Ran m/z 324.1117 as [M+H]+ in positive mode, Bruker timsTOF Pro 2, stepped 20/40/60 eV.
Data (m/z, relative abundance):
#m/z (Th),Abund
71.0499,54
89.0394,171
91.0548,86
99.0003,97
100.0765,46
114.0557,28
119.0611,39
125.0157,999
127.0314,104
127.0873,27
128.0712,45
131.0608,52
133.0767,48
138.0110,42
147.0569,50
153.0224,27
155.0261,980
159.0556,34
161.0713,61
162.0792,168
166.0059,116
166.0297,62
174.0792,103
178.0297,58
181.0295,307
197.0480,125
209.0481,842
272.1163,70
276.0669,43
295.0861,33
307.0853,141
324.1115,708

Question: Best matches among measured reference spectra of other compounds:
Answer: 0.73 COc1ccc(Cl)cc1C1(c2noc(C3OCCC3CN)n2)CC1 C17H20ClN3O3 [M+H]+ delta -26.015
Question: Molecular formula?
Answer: C15H18ClN3O3
Question: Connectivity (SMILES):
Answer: n1c(Cc2cc(Cl)ccc2OC)noc1C1OCCC1CN
